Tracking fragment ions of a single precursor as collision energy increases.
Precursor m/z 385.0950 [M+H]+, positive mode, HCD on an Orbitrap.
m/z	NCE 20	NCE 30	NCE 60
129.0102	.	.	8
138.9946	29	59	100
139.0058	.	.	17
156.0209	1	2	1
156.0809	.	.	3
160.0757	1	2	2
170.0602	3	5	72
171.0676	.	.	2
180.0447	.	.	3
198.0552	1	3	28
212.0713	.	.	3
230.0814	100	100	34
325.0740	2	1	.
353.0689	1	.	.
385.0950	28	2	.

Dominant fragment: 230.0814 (C13H12NO3+) at low energy, 138.9946 (C7H4ClO+) at high energy.
{"fragments": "230.0814 C13H12NO3+, 198.0552 C12H8NO2+, 170.0602 C11H8NO+, 138.9946 C7H4ClO+", "formula": "C20H17ClN2O4", "smiles": "COC(=O)C(Cc1cc(=O)[nH]c2ccccc12)NC(=O)c1ccc(Cl)cc1", "name": "Rebamipide methyl ester"}
